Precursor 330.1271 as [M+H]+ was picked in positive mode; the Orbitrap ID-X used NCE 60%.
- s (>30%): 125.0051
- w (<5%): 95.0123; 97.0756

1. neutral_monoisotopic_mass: 329.1198
2. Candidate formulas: C17H19N3O2S (+0.1 ppm), C16H21ClFNO3 (+1.3 ppm), C14H17F2N3O4 (+3.4 ppm), C14H20FN3O3S (-3.4 ppm), C19H20ClNO2 (+4.8 ppm); 27 CHNOPSFCl formulas within 5 ppm
3. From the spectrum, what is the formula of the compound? C17H19N3O2S
4. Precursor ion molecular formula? C17H20N3O2S+
5. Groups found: amide; furan; thiophene; pyrazole
6. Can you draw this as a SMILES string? Cc1csc(C(=O)NCC(c2ccco2)n2nc(C)cc2C)c1
